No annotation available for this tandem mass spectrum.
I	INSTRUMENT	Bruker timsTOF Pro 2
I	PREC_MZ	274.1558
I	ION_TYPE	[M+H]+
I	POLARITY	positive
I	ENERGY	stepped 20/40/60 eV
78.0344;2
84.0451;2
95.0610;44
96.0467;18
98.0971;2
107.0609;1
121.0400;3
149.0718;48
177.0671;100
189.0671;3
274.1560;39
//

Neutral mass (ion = [M+H]+): 274.1558 - 1.0073 = 273.1485 Da.
Mass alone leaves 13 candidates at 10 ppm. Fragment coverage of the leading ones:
C8H19N9S +0.4 ppm, 100%
C15H19N3O2 +2.9 ppm, 100%
C13H24NO3P -3.1 ppm, 100%
No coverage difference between C15H19N3O2 and C8H19N9S was observed; formula = C15H19N3O2 (+2.9 ppm, RDBE 8).
Fragment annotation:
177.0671 C9H9N2O2+, loss of C6H11N
149.0718 C8H9N2O+, loss of C7H11NO
96.0467 C5H6NO+, loss of C10H14N2O
95.0610 C5H7N2+, loss of C10H13NO2
Fragment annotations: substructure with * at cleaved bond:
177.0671 *C(=O)CC(*)C(=O)Nc1ccncc1
95.0610 *Nc1ccncc1
These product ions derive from N(C(=O)C1CC(=O)N(C2CCCC2)C1)c1ccncc1, molecular formula C15H19N3O2.
Caveat: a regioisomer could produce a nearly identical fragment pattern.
